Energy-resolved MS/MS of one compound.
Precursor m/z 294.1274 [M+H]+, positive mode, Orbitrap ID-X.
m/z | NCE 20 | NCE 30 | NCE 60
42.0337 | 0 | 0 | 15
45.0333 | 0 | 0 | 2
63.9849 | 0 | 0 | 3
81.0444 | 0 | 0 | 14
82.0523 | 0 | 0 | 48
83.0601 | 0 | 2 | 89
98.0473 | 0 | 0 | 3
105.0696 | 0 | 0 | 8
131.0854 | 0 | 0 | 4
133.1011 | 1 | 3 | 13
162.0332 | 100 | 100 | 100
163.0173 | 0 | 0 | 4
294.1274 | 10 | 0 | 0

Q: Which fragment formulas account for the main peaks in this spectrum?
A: 162.0332 C4H8N3O2S+, 133.1011 C10H13+, 83.0601 C4H7N2+, 82.0523 C4H6N2+, 81.0444 C4H5N2+, 42.0337 C2H4N+
Q: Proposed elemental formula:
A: C14H19N3O2S
Q: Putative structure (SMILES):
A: Cc1cc(C)cc(C(C)NS(=O)(=O)c2cn(C)cn2)c1
